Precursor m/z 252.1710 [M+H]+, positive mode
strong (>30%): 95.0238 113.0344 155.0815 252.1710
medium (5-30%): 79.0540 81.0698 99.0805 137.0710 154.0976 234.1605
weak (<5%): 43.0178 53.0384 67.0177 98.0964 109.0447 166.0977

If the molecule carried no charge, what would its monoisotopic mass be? 251.1634. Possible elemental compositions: C13H21N3O2 (+1.4 ppm), C10H22FN3O3 (-3.2 ppm), C8H22ClN7 (+4.8 ppm). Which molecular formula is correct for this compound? C13H21N3O2. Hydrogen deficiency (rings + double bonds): 5. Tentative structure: CC(C)n1ccc(C(=O)NCC2CCCCO2)n1. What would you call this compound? N-[(oxan-2-yl)methyl]-1-(propan-2-yl)-1H-pyrazole-3-carboxamide. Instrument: Orbitrap ID-X, MSn scans merged into one pseudo-MS2. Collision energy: NCE 20/30/40/60 merged.
